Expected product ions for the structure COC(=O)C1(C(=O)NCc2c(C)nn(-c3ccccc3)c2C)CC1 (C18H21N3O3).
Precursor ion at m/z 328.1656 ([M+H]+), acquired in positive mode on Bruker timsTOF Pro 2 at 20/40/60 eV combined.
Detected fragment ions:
large (30-100%): [185.1080, 328.1659]
medium (5-30%): [77.0385, 118.0654, 127.0394, 128.0511, 143.0722, 144.0811, 173.1077]
small (0-5%): [95.0128, 103.0544, 115.0546, 130.0655, 158.0954, 168.0806, 169.0778, 170.0845, 171.0908, 228.1134]
Collision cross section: 182.4
